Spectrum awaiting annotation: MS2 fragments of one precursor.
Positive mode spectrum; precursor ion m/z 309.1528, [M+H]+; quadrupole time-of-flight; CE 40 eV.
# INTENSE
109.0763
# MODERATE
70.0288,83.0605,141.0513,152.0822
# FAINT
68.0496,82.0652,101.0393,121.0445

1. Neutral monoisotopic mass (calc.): 308.1449
2. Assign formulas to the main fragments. 152.0822 C7H10N3O+, 141.0513 C8H7F2+, 109.0763 C6H9N2+, 83.0605 C4H7N2+, 70.0288 C3H4NO+
3. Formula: C15H18F2N4O
4. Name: 1-[1-(2,4-difluorophenyl)ethyl]-3-[1-(1-methyl-1H-pyrazol-4-yl)ethyl]urea
5. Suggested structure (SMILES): CC(NC(=O)NC(C)c1ccc(F)cc1F)c1cnn(C)c1
